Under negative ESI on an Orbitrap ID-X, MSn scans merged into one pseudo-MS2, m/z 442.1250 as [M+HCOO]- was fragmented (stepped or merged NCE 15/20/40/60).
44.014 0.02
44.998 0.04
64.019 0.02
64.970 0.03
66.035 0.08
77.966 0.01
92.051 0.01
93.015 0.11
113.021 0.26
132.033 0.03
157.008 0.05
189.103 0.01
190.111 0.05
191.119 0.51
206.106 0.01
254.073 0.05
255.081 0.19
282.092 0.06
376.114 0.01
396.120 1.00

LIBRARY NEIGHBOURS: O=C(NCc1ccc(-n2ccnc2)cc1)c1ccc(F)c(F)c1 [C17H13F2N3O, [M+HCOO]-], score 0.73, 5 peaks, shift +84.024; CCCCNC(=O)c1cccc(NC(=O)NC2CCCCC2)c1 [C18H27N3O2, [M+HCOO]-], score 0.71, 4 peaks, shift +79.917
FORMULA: C18H21F2N3O3S
FRAGMENTS: 396.120 C18H20F2N3O3S-; 191.119 C11H15N2O-; 113.021 C6H3F2-
GROUPS: lactam; sulfonamide; benzene ring; aryl fluoride
SMILES: CC(C)CN1CCn2cc(S(=O)(=O)NCc3ccc(F)cc3F)cc2C1=O
